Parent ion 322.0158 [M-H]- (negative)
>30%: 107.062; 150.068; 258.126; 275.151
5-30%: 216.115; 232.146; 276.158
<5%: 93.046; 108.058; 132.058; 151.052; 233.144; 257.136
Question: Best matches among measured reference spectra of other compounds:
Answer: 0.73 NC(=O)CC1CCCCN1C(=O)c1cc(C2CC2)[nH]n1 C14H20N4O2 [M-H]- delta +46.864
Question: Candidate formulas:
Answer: C14H11Cl2N3O2 (+0.8 ppm), C8H8F3N7S2 (-1.2 ppm), C7H5ClF3N9O (-8.3 ppm), C10H7Cl2N9 (+9.1 ppm), C11H15Cl2N3O2S (-9.7 ppm); 88 CHNOPSFCl formulas within 10 ppm
Question: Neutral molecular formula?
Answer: C14H11Cl2N3O2
Question: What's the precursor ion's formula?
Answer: C14H10Cl2N3O2-
Question: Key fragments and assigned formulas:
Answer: 150.068 C7H8N3O-, 132.058 C7H6N3-, 107.062 C6H7N2-
Question: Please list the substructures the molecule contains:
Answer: amide; benzene ring; pyridine; aryl chloride
Question: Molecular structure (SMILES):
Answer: O=C(CNC(=O)c1ccc(Cl)cc1Cl)Nc1cccnc1
Question: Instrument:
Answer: Bruker timsTOF Pro 2
Question: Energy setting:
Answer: 40 eV
Question: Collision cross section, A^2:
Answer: 180.9
